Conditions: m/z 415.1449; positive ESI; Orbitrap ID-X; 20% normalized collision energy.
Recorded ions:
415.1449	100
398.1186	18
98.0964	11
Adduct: [M+H]+
Candidate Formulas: C21H18N8S (+0.3 ppm), C17H20F6N2O3 (-0.5 ppm), C19H24ClFN2O5 (+4.5 ppm); 93 CHNOPSFCl formulas within 5 ppm
Formula: C17H20F6N2O3
Fragments: 398.1186 C17H18F6NO3+; 98.0964 C6H12N+
Neutral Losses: H3N (ammonia) to 398.1186
Class: Benzenoids > Benzene and substituted derivatives > Benzoic acids and derivatives
Smiles: O=C(NCC1CCCCN1)c1cc(OCC(F)(F)F)ccc1OCC(F)(F)F
Name: flecainide
